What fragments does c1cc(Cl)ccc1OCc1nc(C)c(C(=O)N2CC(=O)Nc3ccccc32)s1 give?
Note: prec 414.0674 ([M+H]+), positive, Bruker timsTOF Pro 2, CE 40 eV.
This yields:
112.022[188] = C5H6NS+;139.009[231];
140.017[999] = C6H6NOS+;148.064[856];
187.051[251];201.066[900];
217.044[755] = C11H9N2OS+;245.039[556]
